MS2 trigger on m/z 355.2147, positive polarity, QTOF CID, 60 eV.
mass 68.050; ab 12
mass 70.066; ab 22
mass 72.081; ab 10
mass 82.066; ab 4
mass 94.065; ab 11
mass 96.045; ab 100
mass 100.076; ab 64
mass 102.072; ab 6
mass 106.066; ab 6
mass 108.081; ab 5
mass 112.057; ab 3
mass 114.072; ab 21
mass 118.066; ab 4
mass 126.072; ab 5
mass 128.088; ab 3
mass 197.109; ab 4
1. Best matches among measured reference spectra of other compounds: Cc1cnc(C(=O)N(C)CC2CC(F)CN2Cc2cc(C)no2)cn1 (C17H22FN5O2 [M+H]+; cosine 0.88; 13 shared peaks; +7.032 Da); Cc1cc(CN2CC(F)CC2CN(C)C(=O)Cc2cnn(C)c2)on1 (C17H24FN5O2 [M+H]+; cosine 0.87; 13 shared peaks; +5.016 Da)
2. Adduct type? [M+H]+
3. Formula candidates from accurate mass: C17H27FN4O3 (+2.0 ppm), C18H36Cl2O2 (-5.1 ppm), C12H30N6O4S (+7.1 ppm); 38 CHNOPSFCl formulas within 10 ppm
4. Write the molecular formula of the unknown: C17H27FN4O3
5. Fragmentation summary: 114.072 C6H9FN+, 102.072 C5H9FN+, 100.076 C5H10NO+, 96.045 C5H6NO+, 94.065 C6H8N+, 72.081 C4H10N+, 70.066 C4H8N+, 68.050 C4H6N+
6. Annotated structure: Cc1cc(CN2CC(F)CC2CN(C)C(=O)C2CN(C)CCO2)on1
